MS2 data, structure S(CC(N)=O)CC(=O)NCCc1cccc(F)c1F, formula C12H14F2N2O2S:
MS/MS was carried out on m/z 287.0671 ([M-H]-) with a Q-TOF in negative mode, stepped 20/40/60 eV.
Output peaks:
S >30% at m/z 87.9866,96.0092,113.0360,127.0365,134.0409,228.0301,233.0733,253.0793.
Ion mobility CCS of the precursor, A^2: 161.9
